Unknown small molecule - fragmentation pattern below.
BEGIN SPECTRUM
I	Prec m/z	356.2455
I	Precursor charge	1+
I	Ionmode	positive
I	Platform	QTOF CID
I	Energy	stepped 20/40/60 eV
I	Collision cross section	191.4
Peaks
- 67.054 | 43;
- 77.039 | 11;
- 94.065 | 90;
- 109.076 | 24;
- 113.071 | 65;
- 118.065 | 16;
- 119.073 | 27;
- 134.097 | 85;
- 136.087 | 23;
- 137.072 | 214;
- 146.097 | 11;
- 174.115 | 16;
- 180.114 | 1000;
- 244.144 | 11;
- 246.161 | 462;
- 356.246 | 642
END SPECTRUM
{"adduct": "[M+H]+", "precursor_ion": "C20H30N5O+", "formula": "C20H29N5O", "rdbe": "9", "groups": "tertiary amine, aniline nitrogen, nitrile, urea, benzene ring, piperidine, piperazine", "smiles": "C1CN(CCNC(=O)N2CCC(C#N)CC2)CCN1c1cccc(C)c1"}
